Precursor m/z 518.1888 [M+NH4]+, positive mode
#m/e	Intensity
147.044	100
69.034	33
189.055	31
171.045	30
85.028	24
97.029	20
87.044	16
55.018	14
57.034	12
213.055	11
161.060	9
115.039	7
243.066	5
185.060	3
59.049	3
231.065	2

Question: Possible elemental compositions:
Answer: C16H21F5N8O5 (-1.1 ppm), C14H34FN4O8PS2 (+2.0 ppm), C18H26Cl2N10O3 (-3.3 ppm), C22H28O13 (+4.0 ppm); 219 CHNOPSFCl formulas within 5 ppm
Question: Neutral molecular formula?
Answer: C22H28O13
Question: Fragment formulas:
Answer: 189.055 C11H9O3+, 147.044 C9H7O2+, 69.034 C4H5O+
Question: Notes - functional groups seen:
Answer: carboxylic acid; alcohol; glycoside; benzene ring; furan
Question: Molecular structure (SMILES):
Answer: c12cc(OC3OC(COC4OCC(O)(CO)C4O)C(O)C(O)C3O)c(CCC(=O)O)cc1cco2
Question: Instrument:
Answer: Orbitrap ID-X
Question: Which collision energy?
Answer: NCE 60
